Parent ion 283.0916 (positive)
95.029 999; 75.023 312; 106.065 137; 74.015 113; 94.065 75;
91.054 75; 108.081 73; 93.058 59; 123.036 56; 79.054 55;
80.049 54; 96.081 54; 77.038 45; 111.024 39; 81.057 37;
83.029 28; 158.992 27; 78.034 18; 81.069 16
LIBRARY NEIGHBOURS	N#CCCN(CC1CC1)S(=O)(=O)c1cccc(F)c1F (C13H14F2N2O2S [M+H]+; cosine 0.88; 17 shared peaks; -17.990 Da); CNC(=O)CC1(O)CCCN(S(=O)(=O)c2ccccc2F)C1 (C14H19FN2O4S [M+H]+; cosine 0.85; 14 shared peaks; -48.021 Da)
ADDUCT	[M+H]+
NEUTRAL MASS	282.0838
FORMULA	C13H15FN2O2S
FRAGMENTS	106.065 C7H8N+, 95.029 C6H4F+, 94.065 C6H8N+, 75.023 C6H3+, 74.015 C6H2+
DIAGNOSTIC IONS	77.038 = phenyl
GROUPS	nitrile, sulfonamide, benzene ring, aryl fluoride
SMILES	N#CCCN(CC1CC1)S(=O)(=O)c1ccccc1F
NAME	N-(2-cyanoethyl)-N-(cyclopropylmethyl)-2-fluorobenzene-1-sulfonamide
INSTRUMENT	Bruker timsTOF Pro 2
COLLISION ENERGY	60 eV
CCS	158.0
